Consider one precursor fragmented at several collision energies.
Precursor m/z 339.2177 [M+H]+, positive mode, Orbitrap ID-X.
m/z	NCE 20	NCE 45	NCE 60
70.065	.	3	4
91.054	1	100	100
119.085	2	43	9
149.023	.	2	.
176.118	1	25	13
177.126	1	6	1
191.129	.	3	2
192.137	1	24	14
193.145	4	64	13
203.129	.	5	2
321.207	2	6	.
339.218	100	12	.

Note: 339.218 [C20H27N4O+] is the top peak at low CE, replaced by 91.054 [C7H7+] once the energy is high.
Question: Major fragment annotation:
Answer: 193.145 C10H17N4+, 192.137 C10H16N4+, 176.118 C10H14N3+, 119.085 C9H11+, 91.054 C7H7+
Question: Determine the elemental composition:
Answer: C20H26N4O
Question: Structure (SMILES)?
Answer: CCC(C(=O)NCc1cc(C)nc(N2CCCC2)n1)c1ccccc1
